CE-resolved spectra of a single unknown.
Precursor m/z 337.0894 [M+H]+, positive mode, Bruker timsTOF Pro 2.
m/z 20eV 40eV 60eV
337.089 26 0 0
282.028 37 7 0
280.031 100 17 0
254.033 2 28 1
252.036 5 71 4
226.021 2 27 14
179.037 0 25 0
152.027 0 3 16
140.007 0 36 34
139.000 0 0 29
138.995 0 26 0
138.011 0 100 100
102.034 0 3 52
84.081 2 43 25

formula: C15H17ClN4OS
smiles: CC(Sc1nnc(-c2ccccc2Cl)n1C)C(=O)NC1CC1
